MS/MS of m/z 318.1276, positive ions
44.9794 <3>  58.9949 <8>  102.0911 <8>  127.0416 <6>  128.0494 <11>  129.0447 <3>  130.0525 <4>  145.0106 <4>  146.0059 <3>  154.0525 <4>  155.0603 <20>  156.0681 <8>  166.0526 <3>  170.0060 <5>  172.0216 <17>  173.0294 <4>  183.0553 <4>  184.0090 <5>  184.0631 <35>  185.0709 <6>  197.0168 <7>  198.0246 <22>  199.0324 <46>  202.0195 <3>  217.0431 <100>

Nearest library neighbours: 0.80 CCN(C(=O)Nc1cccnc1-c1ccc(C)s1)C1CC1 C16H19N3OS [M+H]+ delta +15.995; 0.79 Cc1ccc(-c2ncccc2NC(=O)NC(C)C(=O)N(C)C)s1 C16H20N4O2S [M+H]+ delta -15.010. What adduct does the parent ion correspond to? [M+H]+. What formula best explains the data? C16H19N3O2S. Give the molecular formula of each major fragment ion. 217.0431 C11H9N2OS+; 199.0324 C11H7N2S+; 184.0631 C11H8N2O+. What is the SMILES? Cc1ccc(-c2ncccc2NC(=O)N2CCCC2CO)s1. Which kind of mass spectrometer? Orbitrap ID-X, MSn scans merged into one pseudo-MS2. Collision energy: merged NCE 20/30/40/60.
